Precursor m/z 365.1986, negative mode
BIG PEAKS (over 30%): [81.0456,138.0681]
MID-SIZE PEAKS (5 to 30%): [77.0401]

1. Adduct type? [M-H]-
2. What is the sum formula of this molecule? C21H26N4O2
3. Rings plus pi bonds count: 11
4. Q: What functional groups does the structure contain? amide; benzene ring; pyrazole
5. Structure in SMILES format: Cc1cc(C(=O)N(C)C2CN(C(=O)CC3CC3Cc3ccccc3)C2)[nH]n1
6. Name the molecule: rac-N-(1-{2-[(1R,2R)-2-benzylcyclopropyl]acetyl}azetidin-3-yl)-N,3-dimethyl-1H-pyrazole-5-carboxamide
7. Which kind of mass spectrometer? Bruker timsTOF Pro 2
8. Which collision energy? 60 eV
9. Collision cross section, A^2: 195.9
